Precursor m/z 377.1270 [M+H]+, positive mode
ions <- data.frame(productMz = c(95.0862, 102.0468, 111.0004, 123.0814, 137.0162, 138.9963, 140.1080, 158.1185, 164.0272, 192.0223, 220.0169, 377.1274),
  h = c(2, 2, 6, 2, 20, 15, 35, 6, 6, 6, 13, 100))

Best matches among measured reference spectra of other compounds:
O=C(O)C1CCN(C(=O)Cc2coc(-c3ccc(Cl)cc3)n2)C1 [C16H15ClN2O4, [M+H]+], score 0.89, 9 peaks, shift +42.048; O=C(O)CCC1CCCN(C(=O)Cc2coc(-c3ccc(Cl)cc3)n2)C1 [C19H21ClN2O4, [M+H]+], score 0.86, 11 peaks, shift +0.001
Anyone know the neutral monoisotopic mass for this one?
376.1190
State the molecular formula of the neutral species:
C19H21ClN2O4
What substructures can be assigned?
carboxylic acid; amide; benzene ring; piperidine; aryl chloride
Structure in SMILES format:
O=C(O)CCC1CCCCN1C(=O)Cc1coc(-c2ccc(Cl)cc2)n1
MS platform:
Bruker timsTOF Pro 2
Which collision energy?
stepped 20/40/60 eV
Collision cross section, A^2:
193.9
